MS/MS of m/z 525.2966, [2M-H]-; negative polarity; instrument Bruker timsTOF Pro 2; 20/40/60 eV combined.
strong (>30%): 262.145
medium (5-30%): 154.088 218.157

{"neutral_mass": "263.1521", "precursor_ion": "C30H41N2O6-", "fragments": "262.145 C15H20NO3-, 218.157 C14H20NO-, 154.088 C8H12NO2-", "formula": "C15H21NO3", "rdbe": "6", "groups": "carboxylic acid; amide; pyrrolidine", "smiles": "O=C(C1CC2CC2C1)N1CC2CCCC2(C(=O)O)C1", "name": "(3aRS,6aRS)-2-[(1R,3r,5S)-bicyclo[3.1.0]hexane-3-carbonyl]-octahydrocyclopenta[c]pyrrole-3a-carboxylic acid"}
